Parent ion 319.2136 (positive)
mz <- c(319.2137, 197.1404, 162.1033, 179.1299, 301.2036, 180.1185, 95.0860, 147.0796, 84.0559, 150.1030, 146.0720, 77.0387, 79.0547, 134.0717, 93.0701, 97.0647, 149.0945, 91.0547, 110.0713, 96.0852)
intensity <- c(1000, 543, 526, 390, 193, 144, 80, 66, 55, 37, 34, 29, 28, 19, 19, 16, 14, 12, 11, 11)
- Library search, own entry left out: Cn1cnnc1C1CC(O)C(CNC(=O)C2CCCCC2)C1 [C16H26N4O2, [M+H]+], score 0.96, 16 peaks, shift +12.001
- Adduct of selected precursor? [M+H]+
- Possible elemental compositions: C17H26N4O2 (+2.3 ppm), C15H31N2O3P (-2.8 ppm), C17H34OS2 (+3.8 ppm), C12H27ClN8 (+5.0 ppm), C14H27F5N2 (-9.8 ppm); 13 CHNOPSFCl formulas within 10 ppm
- Give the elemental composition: C17H26N4O2
- Which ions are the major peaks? 301.2036 C17H25N4O+; 197.1404 C9H17N4O+; 179.1299 C9H15N4+; 162.1033 C9H12N3+; 150.1030 C8H12N3+; 147.0796 C10H11O+; 95.0860 C7H11+; 84.0559 C3H6N3+
- Neutral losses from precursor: H2O (water) to 301.2036
- Anyone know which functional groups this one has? amide; alcohol
- Any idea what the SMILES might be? Cn1cnnc1C1CC(O)C(CNC(=O)C2CC3(CCC3)C2)C1
- Instrument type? Bruker timsTOF Pro 2
- Energy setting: stepped 20/40/60 eV
- CCS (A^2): 181.8
